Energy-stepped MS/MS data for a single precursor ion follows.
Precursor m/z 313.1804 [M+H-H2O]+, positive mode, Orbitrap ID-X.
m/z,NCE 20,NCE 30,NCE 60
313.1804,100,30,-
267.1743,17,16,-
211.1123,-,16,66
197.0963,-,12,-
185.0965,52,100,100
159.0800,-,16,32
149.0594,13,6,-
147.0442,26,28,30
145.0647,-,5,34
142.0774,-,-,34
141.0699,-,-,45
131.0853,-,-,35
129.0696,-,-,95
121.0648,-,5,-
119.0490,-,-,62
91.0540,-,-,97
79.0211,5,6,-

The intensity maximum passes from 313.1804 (C20H25O3+) at low energy to 185.0965 (C13H13O+) at high energy.
Exercise: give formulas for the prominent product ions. 267.1743 C19H23O+, 211.1123 C15H15O+, 197.0963 C14H13O+, 185.0965 C13H13O+, 159.0800 C11H11O+, 149.0594 C9H9O2+, 147.0442 C9H7O2+, 145.0647 C10H9O+
Suggest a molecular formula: C20H26O4
SMILES: CC(C)(O)c1ccc2c(c1)C(=O)CC1C(C)(C(=O)O)CCCC21C
What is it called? 15-Hydroxy-7-oxodehydroabietic acid
